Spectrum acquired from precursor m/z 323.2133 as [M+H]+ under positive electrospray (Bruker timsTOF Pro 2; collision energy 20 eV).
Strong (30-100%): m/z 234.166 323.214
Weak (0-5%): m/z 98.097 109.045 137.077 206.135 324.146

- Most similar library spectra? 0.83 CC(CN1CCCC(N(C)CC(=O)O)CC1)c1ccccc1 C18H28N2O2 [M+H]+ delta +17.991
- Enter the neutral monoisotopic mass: 322.2057
- Formulas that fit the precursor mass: C18H27FN2O2 (+1.1 ppm), C21H26N2O (+4.7 ppm), C18H30N2OS (-5.8 ppm); 16 CHNOPSFCl formulas within 10 ppm
- Formula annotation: C18H27FN2O2
- Top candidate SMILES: CC(CN1CCCC(N(C)CC(=O)O)CC1)c1ccc(F)cc1
